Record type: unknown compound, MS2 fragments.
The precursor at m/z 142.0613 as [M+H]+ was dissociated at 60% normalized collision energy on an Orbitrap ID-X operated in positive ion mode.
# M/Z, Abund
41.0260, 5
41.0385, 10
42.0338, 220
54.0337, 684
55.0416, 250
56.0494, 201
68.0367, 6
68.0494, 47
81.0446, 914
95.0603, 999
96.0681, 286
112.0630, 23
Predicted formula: C5H7N3O2. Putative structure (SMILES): Cc1ncc([N+](=O)[O-])n1C. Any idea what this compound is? dimetridazole.
